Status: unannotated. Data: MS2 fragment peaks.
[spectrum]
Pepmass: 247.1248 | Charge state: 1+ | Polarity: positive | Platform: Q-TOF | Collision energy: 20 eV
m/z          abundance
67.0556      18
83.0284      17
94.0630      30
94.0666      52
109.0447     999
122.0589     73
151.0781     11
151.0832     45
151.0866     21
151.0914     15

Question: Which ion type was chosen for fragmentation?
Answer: [M+H]+
Question: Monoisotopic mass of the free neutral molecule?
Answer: 246.1168
Question: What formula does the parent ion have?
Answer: C14H16FN2O+
Question: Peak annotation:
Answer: 122.0589 C7H8NO+; 109.0447 C7H6F+
Question: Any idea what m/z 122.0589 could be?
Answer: C7H8NO+
Question: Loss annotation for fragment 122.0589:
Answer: C7H8FN
Question: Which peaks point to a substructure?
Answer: 109.0447 = fluorobenzyl
Question: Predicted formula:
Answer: C14H15FN2O
Question: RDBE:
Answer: 8
Question: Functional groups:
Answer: amide, nitrile, benzene ring, aryl fluoride
Question: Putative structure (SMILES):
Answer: Fc1ccc(CNC(=O)C2(C#N)CCCC2)cc1
Question: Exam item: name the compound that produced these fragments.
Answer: 1-cyano-N-[(4-fluorophenyl)methyl]cyclopentane-1-carboxamide
